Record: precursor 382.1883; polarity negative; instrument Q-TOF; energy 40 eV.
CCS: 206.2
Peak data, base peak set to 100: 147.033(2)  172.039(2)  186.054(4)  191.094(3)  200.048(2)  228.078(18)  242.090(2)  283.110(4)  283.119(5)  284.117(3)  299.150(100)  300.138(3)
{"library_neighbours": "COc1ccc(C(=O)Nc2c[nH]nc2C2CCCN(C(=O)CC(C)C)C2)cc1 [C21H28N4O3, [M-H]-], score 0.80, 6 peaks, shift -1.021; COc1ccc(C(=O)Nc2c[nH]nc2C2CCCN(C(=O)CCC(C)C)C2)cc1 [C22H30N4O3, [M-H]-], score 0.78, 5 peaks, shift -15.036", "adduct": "[M-H]-", "formula": "C20H25N5O3", "fragments": "299.150 C16H19N4O2-; 284.117 C14H14N5O2-; 283.119 C15H15N4O2-; 228.078 C12H10N3O2-", "smiles": "COc1ccc(C(=O)Nc2c[nH]nc2C2CCCN(C(=O)NC3CC3)C2)cc1"}
